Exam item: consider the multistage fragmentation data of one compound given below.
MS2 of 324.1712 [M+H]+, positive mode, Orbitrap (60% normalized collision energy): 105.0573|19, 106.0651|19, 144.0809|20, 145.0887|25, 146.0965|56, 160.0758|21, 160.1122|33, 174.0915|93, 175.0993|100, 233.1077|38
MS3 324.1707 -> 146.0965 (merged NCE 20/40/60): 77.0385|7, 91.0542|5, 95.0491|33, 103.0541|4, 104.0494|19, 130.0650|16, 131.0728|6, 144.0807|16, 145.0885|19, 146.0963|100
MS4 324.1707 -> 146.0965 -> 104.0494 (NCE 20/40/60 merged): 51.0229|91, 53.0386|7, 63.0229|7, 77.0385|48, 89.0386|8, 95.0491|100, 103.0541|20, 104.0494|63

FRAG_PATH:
C19H22N3O2+ -(C9H10N2O2)-> C10H12N+ -(C3H6)-> C7H6N+
1. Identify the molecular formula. C19H21N3O2
2. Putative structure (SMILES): Cc1ccc(NC2CCCN(c3ccccc3)C2=O)cc1C(N)=O
